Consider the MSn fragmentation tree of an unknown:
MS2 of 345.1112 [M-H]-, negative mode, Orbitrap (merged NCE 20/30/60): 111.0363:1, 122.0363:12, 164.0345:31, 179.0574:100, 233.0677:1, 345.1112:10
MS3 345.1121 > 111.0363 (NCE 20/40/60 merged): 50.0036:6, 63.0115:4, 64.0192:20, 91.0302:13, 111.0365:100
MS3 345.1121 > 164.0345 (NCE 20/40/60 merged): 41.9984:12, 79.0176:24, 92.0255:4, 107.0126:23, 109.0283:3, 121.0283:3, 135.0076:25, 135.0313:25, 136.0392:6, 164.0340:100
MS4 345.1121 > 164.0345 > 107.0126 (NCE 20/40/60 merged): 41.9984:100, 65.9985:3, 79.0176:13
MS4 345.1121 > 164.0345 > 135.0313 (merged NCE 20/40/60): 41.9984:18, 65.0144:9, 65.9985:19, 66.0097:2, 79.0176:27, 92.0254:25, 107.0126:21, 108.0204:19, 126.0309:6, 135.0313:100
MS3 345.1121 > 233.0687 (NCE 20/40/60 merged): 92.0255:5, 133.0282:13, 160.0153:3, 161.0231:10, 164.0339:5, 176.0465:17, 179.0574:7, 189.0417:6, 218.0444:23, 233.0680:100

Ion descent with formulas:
C15H14FN6O3- -(C10H10N4O3)-> C5H4FN2-
C15H14FN6O3- -(C5H5FN2)-> C10H9N4O3-
Question: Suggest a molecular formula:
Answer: C15H15FN6O3
Question: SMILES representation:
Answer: Cn1c(=O)c2c(ncn2CCC(=O)Nc2ccncc2F)n(C)c1=O
